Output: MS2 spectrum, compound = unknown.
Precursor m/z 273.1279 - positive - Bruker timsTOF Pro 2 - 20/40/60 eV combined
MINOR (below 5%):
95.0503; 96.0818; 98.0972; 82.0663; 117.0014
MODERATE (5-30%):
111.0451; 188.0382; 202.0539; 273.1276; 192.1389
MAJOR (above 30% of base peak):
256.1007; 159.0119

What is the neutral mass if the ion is [M+H]+? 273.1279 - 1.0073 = 272.1206 Da.
Filtering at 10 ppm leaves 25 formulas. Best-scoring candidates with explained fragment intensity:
C12H18ClFN4 +0.8 ppm, 84%
C10H14F2N6O +3.3 ppm, 84%
C12H20N2O3S +4.3 ppm, 97%
For C12H20N2O3S, m/z 117.0014 corresponds to C4H5O2S+; C12H18ClFN4 offers no such fragment.
Given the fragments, C12H20N2O3S is the most plausible formula (+4.3 ppm; RDBE 4).
Fragments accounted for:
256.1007 C12H18NO3S+, loss of ammonia (H3N)
202.0539 C8H12NO3S+, loss of C4H9N
188.0382 C7H10NO3S+, loss of C5H11N
159.0119 C6H7O3S+, loss of C6H14N2
98.0972 C6H12N+, loss of C6H9NO3S
96.0818 C6H10N+, loss of C6H11NO3S
95.0503 C6H7O+, loss of C6H14N2O2S
Interpreted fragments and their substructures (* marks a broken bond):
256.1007 *C1CCN(S(=O)(=O)c2cc(C)oc2C)C(C)C1
188.0382 *CN(*)S(=O)(=O)c1cc(C)oc1C
159.0119 *S(=O)(=O)c1cc(C)oc1C
96.0818 *C1CCN(*)C(C)C1
Answer: 1-[(2,5-dimethylfuran-3-yl)sulfonyl]-2-methylpiperidin-4-amine; C12H20N2O3S; Cc1cc(S(=O)(=O)N2CCC(N)CC2C)c(C)o1
